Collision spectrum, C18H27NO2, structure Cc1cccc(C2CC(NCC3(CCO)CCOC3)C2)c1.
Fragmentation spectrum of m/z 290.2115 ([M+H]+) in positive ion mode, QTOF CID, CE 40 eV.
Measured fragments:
peak 79.0545 0.04 [C6H7+] | peak 81.0697 0.03 [C6H9+] | peak 91.0544 0.20 [C7H7+] | peak 103.0546 0.05 [C8H7+] | peak 105.0701 0.76 [C8H9+] | peak 115.0548 0.11 [C9H7+] | peak 117.0703 0.39 [C9H9+] | peak 128.0621 0.08 [C10H8+] | peak 129.0700 0.17 [C10H9+] | peak 130.0783 0.62 [C10H10+] | peak 143.0861 0.15 [C11H11+] | peak 145.1018 1.00 [C11H13+]
